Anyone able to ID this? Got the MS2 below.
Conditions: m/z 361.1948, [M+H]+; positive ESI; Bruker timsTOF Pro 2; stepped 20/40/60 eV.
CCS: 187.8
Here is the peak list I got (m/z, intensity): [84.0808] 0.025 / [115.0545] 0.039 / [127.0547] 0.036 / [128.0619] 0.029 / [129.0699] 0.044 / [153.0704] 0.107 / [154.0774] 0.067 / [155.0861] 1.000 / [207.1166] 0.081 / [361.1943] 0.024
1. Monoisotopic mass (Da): 360.1871
2. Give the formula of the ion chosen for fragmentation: C20H29N2O2S+
3. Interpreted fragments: 207.1166 C16H15+, 155.0861 C12H11+, 154.0774 C12H10+, 153.0704 C12H9+, 129.0699 C10H9+, 127.0547 C10H7+
4. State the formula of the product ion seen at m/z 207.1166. C16H15+
5. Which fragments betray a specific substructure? 84.0808 = tetrahydropyridinium (piperidine type)
6. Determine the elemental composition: C20H28N2O2S
7. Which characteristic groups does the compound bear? tertiary amine, sulfonamide, benzene ring, piperidine
8. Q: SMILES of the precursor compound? CCCS(=O)(=O)NC1CCN(C(C)c2ccc3ccccc3c2)CC1
